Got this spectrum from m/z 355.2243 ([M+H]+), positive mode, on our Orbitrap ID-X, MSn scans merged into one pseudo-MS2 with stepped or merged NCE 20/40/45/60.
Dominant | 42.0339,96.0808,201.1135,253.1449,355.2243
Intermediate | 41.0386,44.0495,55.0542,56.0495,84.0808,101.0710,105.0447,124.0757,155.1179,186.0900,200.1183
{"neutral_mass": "354.2168", "candidate_formulas": "C21H29F3O (-0.1 ppm), C11H28ClFN10 (-0.2 ppm), C19H26N6O (+0.6 ppm), C17H35ClO5 (-0.8 ppm), C24H28F2 (+3.2 ppm); 19 CHNOPSFCl formulas within 5 ppm", "formula": "C19H26N6O", "rdbe": "10", "smiles": "C(C)c1cc(NC2CCN(CC(=O)NC)CC2)nc(-c2ccncc2)n1"}
